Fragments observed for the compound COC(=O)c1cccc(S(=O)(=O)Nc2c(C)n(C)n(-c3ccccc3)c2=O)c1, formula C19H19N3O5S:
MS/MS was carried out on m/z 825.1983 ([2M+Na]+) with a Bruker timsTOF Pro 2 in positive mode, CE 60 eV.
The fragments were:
> 30 %: 202.0981
5–30 %: 224.0796 [C11H11N3NaO+], 105.0419 [C4H6N2Na+]
≤ 5 %: 223.0028
